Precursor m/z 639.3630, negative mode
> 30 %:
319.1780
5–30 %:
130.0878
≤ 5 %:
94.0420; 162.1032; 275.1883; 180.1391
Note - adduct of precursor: [2M-H]-
Neutral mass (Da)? 320.1848
Formula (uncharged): C16H24N4O3
Structure, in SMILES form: C1CN(c2cnccn2)CCC1C(=O)NC(CC(C)C)C(=O)O
Which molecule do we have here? (2R)-4-methyl-2-{[1-(pyrazin-2-yl)piperidin-4-yl]formamido}pentanoic acid
Instrument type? Bruker timsTOF Pro 2
Collision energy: 20/40/60 eV combined
CCS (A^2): 265.5
